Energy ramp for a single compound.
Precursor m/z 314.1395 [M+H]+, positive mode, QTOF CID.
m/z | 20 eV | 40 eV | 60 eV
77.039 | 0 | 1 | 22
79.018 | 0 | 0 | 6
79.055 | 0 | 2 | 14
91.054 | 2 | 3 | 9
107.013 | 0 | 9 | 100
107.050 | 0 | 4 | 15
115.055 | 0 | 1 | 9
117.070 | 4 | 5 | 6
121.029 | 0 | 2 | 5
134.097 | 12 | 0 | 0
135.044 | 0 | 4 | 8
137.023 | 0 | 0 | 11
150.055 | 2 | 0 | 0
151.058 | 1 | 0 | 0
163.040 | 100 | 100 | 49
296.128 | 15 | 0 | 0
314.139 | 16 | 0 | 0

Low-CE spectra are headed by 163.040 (C9H7O3+); high-CE spectra are headed by 107.013 (C6H3O2+).
1. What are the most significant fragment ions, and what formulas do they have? 296.128 C18H18NO3+; 163.040 C9H7O3+; 137.023 C7H5O3+; 134.097 C9H12N+; 107.050 C7H7O+; 107.013 C6H3O2+; 79.055 C6H7+; 77.039 C6H5+
2. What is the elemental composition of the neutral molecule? C18H19NO4
3. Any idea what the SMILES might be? O=C(NCC(O)Cc1ccccc1)c1cccc2c1OCCO2
